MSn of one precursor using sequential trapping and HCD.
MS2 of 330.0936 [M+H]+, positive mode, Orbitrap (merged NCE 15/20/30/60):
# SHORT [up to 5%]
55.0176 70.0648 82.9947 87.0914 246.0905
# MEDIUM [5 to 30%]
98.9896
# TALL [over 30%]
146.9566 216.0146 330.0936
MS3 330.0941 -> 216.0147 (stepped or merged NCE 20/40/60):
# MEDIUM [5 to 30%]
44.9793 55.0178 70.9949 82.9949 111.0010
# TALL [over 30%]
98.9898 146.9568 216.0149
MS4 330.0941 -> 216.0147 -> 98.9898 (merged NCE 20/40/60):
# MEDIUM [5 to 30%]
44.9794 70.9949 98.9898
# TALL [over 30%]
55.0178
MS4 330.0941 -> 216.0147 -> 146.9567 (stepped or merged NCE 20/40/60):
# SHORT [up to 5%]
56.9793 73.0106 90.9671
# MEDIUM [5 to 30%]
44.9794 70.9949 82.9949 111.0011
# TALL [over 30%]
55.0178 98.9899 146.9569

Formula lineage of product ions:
C13H20N3O3S2+ -(C5H10N2O)-> C8H10NO2S2+ -(C4H7N)-> C4H3O2S2+
Which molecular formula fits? C13H19N3O3S2. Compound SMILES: O=C(C1CCCN1S(=O)(=O)c1cccs1)N1CCNCC1.
